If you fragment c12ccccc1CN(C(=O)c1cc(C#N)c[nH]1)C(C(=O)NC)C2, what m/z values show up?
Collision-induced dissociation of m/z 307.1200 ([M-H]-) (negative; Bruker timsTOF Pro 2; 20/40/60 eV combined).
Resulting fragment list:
307.1206 | 1000
148.0520 | 524
91.0296 | 353
176.0717 | 316
116.0249 | 121
158.0606 | 86
250.0980 | 64
90.0216 | 50
CCS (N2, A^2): 184.8
